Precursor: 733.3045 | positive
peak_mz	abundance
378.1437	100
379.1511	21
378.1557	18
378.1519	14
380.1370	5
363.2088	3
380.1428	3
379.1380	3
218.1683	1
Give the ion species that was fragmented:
[2M+Na]+
Neutral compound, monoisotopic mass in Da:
355.1566
Neutral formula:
C16H25N3O4S
What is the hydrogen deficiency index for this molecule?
6
Enter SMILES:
CC(C)NS(=O)(=O)c1ccc(OCC(=O)N2CCN(C)CC2)cc1
Which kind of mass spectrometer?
Bruker timsTOF Pro 2
CE:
stepped 20/40/60 eV
